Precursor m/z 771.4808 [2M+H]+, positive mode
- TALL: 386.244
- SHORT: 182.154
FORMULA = C22H31N3O3
FRAGMENTS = 386.244 C22H32N3O3+, 182.154 C11H20NO+
SMILES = O=C(CN1CCCC(CC2CCOC2)C1)Nc1cccc(C(=O)NC2CC2)c1
INSTRUMENT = Bruker timsTOF Pro 2
COLLISION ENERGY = 40 eV
CCS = 281.4
